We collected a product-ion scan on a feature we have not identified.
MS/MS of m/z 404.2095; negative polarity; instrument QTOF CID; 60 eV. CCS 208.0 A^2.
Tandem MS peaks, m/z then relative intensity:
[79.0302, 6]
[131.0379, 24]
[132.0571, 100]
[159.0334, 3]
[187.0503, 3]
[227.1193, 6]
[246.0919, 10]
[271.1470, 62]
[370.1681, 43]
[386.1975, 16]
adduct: [M-H]-
neutral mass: 405.2165
fragments: 370.1681 C22H20N5O-; 271.1470 C16H19N2O2-; 132.0571 C7H6N3-
formula: C23H27N5O2
groups: amide, benzene ring, pyridine, piperidine, pyrazole
smiles: Cc1ccc(C(=O)N2CC(C)CC(C)C2)cc1NC(=O)c1cnc2c(cnn2C)c1
